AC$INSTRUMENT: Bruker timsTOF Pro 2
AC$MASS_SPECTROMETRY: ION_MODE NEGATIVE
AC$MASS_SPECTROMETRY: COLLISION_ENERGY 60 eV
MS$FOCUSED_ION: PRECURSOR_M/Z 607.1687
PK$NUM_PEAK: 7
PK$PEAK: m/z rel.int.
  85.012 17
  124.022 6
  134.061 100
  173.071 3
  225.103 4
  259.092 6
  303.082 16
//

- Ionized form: [2M-H]-
- Which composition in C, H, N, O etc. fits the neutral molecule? C15H16N2O3S
- Note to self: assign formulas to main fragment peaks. 259.092 C14H15N2OS-, 134.061 C8H8NO-, 124.022 C6H6NS-
- 2D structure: Cc1cc(C(=O)O)cc(C(=O)NCc2nc(C)c(C)s2)c1
- What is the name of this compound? 3-{[(4,5-dimethyl-1,3-thiazol-2-yl)methyl]carbamoyl}-5-methylbenzoic acid
